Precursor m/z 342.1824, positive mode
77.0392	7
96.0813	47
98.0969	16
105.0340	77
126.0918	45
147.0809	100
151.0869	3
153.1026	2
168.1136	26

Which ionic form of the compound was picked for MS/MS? [M+H]+
Uncharged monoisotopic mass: 341.1739
Candidate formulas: C16H24FN3O4 (+0.1 ppm), C10H28N7O2PS (-3.4 ppm), C19H23N3O3 (+3.5 ppm); 41 CHNOPSFCl formulas within 10 ppm
Formula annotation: C19H23N3O3
Annotate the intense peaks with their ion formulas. 168.1136 C8H14N3O+; 147.0809 C10H11O+; 126.0918 C7H12NO+; 105.0340 C7H5O+; 98.0969 C6H12N+; 96.0813 C6H10N+; 77.0392 C6H5+
Which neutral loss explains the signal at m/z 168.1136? C11H10O2
Is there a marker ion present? 77.0392 = phenyl
Double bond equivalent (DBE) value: 10
Canonical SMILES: o1nc(C2CN3CCCC3CO2)nc1C1(c2ccccc2)CCCO1
What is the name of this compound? 3-[(3R,8aS)-hexahydro-1H-pyrrolo[2,1-c][1,4]oxazin-3-yl]-5-(2-phenyloxolan-2-yl)-1,2,4-oxadiazole
Instrument: Bruker timsTOF Pro 2
Which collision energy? 40 eV
